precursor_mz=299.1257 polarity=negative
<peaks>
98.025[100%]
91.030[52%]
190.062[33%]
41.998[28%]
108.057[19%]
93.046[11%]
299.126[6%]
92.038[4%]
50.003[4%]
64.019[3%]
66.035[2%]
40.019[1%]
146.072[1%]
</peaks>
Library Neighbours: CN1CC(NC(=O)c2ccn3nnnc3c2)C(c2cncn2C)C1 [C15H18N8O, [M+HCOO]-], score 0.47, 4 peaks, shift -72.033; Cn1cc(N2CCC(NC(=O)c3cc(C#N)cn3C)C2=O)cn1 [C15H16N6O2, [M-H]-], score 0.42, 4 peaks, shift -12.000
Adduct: [M-H]-
Candidate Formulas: C13H26ClFO2S (+1.2 ppm), C14H16N6O2 (-1.7 ppm), C11H25FN2O2S2 (-3.9 ppm), C8H22Cl2N8 (-4.9 ppm); 17 CHNOPSFCl formulas within 5 ppm
Formula: C14H16N6O2
Fragments: 190.062 C9H8N3O2-; 108.057 C5H6N3-; 98.025 C4H4NO2-; 93.046 C5H5N2-; 92.038 C5H4N2-; 91.030 C5H3N2-; 50.003 C3N-; 41.998 CNO-
Diagnostic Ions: 41.998 = cyanate
Smiles: O=C(CCC(=O)NN=Cc1ccc[nH]1)NN=Cc1ccc[nH]1
Instrument: Orbitrap ID-X, MSn scans merged into one pseudo-MS2
Collision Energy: NCE 15/20/40/60 merged
